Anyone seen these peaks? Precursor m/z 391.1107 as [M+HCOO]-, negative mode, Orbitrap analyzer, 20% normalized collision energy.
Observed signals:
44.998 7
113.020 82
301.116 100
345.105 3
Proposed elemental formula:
C18H16F2N2O3
Total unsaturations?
11
Compound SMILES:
Cc1ccc(N2CC(CNC(=O)c3c(F)cccc3F)OC2=O)cc1
